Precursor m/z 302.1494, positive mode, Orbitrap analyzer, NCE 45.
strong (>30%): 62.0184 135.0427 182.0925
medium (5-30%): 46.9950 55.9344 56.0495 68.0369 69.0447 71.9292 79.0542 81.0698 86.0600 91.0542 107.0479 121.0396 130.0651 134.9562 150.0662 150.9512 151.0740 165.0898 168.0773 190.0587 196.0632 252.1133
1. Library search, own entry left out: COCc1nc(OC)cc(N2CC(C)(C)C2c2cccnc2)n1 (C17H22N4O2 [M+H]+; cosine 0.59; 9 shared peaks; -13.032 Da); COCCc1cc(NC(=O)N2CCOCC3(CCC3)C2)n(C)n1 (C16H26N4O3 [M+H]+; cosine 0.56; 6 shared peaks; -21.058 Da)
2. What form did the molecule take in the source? [M+H]+
3. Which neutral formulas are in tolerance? C13H23ClF3NO (+0.3 ppm), C10H20N7O2P (+1.7 ppm), C16H19N3O3 (-1.7 ppm), C9H19N9OS (-4.0 ppm), C9H25ClN5O2P (-4.4 ppm); 16 CHNOPSFCl formulas within 5 ppm
4. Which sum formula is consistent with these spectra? C16H19N3O3
5. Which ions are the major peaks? 182.0925 C8H12N3O2+; 150.0662 C7H8N3O+; 135.0427 C6H5N3O+
6. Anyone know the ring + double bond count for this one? 9
7. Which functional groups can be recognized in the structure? alcohol, methoxy, benzene ring, pyrimidine
8. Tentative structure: COCc1nc(OC)cc(N2CC(O)(c3ccccc3)C2)n1
